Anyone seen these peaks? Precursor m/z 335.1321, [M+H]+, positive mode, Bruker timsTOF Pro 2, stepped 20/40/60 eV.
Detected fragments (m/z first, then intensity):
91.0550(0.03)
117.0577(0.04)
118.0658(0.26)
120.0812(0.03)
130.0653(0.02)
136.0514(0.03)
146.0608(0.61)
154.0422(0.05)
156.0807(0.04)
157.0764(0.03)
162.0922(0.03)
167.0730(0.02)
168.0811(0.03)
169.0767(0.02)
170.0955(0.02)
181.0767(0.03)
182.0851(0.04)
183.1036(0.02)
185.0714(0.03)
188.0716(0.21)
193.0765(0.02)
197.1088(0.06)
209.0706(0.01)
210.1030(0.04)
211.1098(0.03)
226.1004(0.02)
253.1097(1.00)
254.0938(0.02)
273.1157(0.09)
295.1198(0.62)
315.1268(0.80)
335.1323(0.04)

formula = C16H16F2N4O2
smiles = CC(=O)N1CCc2cc(C(=O)Nc3c(C(F)F)n[nH]c3C)ccc21
name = 1-acetyl-N-[3-(difluoromethyl)-5-methyl-1H-pyrazol-4-yl]-2,3-dihydro-1H-indole-5-carboxamide
